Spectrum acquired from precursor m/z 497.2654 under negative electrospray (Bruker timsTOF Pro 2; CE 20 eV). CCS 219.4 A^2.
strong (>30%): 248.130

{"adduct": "[2M-H]-", "formula": "C14H19NO3"}
